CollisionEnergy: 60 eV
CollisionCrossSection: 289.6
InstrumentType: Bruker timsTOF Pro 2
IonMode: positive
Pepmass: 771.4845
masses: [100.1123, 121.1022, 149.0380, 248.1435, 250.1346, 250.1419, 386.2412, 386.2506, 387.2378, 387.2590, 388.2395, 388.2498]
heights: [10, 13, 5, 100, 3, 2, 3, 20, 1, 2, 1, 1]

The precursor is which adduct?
[2M+H]+
What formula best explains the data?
C19H35N3O3S
Structure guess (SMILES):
O=C(CCC1CCCCC1)N1CCN(S(=O)(=O)N2CCCCCC2)CC1
